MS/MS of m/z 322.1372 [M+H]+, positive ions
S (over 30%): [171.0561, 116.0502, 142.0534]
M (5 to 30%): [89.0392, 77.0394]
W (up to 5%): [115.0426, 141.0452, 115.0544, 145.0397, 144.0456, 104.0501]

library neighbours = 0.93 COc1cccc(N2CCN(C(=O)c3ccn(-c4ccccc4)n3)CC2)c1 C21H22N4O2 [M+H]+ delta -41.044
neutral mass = 321.1289
candidate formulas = C19H19N3S (-0.1 ppm), C11H15N9O3 (+0.4 ppm), C16H17F2N3O2 (+3.2 ppm), C13H21ClF5N (+5.2 ppm), C18H24ClNS (-5.8 ppm); 40 CHNOPSFCl formulas within 10 ppm
formula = C16H17F2N3O2
smiles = O=C(c1ccn(-c2ccccc2)n1)N1CCC(O)(C(F)F)CC1
instrument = Bruker timsTOF Pro 2
collision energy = 60 eV
ccs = 172.1
